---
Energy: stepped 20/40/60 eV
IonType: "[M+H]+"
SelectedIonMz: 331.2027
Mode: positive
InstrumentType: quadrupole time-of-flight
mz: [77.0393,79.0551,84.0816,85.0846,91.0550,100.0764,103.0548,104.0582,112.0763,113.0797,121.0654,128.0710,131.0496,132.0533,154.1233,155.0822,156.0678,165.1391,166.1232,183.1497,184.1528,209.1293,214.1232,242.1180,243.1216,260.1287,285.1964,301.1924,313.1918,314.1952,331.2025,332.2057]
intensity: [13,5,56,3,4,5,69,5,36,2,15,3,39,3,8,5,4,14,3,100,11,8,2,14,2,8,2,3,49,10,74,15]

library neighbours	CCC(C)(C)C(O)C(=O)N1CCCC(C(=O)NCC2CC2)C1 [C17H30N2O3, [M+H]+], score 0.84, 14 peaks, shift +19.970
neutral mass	330.1943
formula	C19H26N2O3
fragments	313.1918 C19H25N2O2+, 183.1497 C10H19N2O+, 131.0496 C9H7O+, 103.0548 C8H7+, 84.0816 C5H10N+
neutral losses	H2O (water) to 313.1918
diagnostic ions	84.0816 = tetrahydropyridinium (piperidine type), 77.0393 = phenyl
smiles	O=C(NCC1CC1)C1CCCN(C(=O)C(CO)c2ccccc2)C1
